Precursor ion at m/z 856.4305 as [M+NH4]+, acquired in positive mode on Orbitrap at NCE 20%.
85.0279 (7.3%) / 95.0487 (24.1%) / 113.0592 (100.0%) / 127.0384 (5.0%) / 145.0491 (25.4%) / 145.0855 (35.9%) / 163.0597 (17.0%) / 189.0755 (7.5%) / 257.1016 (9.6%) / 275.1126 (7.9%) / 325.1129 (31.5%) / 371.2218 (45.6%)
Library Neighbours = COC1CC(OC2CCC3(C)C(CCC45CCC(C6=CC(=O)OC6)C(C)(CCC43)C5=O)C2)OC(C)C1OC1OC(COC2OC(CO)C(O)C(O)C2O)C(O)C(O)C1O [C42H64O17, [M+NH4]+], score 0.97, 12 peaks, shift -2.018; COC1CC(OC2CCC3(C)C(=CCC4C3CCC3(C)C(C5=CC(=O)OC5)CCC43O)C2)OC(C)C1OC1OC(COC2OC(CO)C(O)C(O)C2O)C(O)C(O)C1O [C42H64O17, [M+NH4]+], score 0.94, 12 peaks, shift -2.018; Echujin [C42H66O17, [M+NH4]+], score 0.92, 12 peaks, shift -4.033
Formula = C42H62O17
Precursor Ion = C42H66NO17+
Class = Carbohydrates and carbohydrate conjugates
Np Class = Terpenoids / Steroids / Cardenolides
Smiles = COC1CC(OC2CCC3(C)C(CCC45OC46CC=C(C4=CC(=O)OC4)C6(C)CCC35)C2)OC(C)C1OC1OC(COC2OC(CO)C(O)C(O)C2O)C(O)C(O)C1O
Name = Dehydroadynerigenin beta-neritrioside
Reported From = Nerium oleander
